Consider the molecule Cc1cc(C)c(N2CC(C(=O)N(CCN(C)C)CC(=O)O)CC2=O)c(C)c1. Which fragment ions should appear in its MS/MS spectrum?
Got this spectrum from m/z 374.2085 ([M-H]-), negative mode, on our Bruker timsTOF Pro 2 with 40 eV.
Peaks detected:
minor (<5%):
106.0658
intermediate (5-30%):
98.0609 [C5H8NO-], 111.0321 [C5H5NO2-], 112.0398 [C5H6NO2-], 124.0769 [C7H10NO-], 134.0971 [C9H12N-], 138.0562 [C7H8NO2-], 158.0975 [C11H12N-], 167.1192 [C9H15N2O-], 169.1341 [C9H17N2O-], 183.1128 [C9H15N2O2-], 184.1137 [C13H14N-], 195.1132 [C10H15N2O2-], 202.1247 [C13H16NO-], 230.1185 [C14H16NO2-], 330.2157 [C19H28N3O2-]
dominant (>30%):
122.0608 [C7H8NO-], 145.0978 [C6H13N2O2-], 200.1083 [C13H14NO-], 228.1024 [C14H14NO2-]
